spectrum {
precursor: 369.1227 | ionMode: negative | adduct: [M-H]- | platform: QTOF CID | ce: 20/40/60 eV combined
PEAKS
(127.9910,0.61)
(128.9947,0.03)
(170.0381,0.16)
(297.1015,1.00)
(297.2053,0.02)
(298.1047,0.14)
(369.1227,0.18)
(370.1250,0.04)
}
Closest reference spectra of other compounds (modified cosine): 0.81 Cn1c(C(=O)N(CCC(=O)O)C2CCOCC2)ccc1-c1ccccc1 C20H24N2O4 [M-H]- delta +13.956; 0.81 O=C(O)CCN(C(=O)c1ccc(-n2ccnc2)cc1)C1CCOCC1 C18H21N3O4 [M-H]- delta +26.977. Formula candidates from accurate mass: C17H23ClN2O5 (+1.2 ppm), C10H21Cl2FN10 (-3.2 ppm), C14H20FN6O3P (-5.1 ppm), C11H21F2N6O4P (-8.2 ppm); 106 CHNOPSFCl formulas within 10 ppm. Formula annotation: C17H23ClN2O5. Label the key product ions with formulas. 297.1015 C14H18ClN2O3-; 170.0381 C8H9ClNO-; 127.9910 C5H3ClNO-. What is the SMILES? CC(C)Oc1ncc(C(=O)N(CCC(=O)O)C2CCOCC2)cc1Cl.
